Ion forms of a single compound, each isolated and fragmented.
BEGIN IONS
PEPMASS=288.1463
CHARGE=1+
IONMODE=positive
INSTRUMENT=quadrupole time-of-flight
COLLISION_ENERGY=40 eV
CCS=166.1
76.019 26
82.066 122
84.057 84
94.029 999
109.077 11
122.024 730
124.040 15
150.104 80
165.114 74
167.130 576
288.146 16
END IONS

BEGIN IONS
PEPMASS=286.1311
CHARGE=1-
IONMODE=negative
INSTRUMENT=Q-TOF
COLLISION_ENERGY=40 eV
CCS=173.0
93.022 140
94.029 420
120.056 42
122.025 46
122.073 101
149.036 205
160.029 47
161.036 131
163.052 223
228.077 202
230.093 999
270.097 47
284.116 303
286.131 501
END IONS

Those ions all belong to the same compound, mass 287.1390 from 288.1463 as [M+H]+, 287.1384 from 286.1311 as [M-H]-.
Neutral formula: C14H17N5O2. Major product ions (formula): from the [M-H]- precursor, 163.052 C8H7N2O2-; 161.036 C8H5N2O2-; 149.036 C7H5N2O2-; 122.073 C6H8N3-; 94.029 C5H4NO-. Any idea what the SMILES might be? Cn1cnnc1C1CCN(C(=O)c2cncc(O)c2)CC1.
